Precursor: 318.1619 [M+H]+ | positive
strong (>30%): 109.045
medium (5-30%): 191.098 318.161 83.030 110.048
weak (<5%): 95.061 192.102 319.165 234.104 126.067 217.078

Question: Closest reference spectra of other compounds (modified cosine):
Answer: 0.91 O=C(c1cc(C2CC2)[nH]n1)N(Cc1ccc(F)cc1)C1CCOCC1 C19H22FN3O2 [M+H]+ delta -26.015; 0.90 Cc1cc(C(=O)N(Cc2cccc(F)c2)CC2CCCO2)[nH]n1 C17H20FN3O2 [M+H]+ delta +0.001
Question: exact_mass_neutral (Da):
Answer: 317.1540
Question: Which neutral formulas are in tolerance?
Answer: C17H20FN3O2 (+2.1 ppm), C11H22F3N3O4 (-5.1 ppm), C10H17F2N9O (+7.0 ppm), C12H18F3N7 (-9.3 ppm), C15H19F4N3 (+9.8 ppm); 29 CHNOPSFCl formulas within 10 ppm
Question: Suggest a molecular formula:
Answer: C17H20FN3O2
Question: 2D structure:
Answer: Cc1nc(C(=O)N(Cc2ccc(F)cc2)C2CCOCC2)c[nH]1
Question: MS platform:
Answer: Bruker timsTOF Pro 2
Question: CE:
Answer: 20/40/60 eV combined
Question: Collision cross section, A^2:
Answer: 179.7
